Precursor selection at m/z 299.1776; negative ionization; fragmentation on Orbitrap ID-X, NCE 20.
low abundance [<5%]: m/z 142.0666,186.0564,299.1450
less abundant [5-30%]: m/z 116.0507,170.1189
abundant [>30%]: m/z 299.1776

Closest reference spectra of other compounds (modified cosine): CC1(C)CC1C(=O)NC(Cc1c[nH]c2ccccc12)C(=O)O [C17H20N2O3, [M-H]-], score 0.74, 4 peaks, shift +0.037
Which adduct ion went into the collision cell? [M-H]-
Formula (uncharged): C18H24N2O2
What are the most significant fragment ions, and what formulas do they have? 170.1189 C9H16NO2-; 116.0507 C8H6N-
Name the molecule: N-(cyclohexylmethyl)tryptophan
Write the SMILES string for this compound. O=C(O)C(Cc1c[nH]c2ccccc12)NCC1CCCCC1
